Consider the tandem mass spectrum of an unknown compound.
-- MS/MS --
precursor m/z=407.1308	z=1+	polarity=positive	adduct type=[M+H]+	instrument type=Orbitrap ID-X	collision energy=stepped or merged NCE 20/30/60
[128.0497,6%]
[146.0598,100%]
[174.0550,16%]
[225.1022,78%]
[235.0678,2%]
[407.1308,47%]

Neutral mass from [M+H]+: 407.1308 - 1.0073 = 406.1235 Da.
Mass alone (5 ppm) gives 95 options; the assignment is C22H16F2N4O2, error -1.5 ppm, RDBE 16.
Fragments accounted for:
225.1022 C14H13N2O+, loss of C8H4F2N2O
128.0497 C9H6N+, loss of C13H11F2N3O2
Identity: 1-{2-[3-(2,4-DIFLUOROPHENYL)-1,2,4-OXADIAZOL-5-YL]PYRROLIDINE-1-CARBONYL}ISOQUINOLINE, C22H16F2N4O2, structure O=C(c1nccc2ccccc12)N1CCCC1c1nc(-c2ccc(F)cc2F)no1.
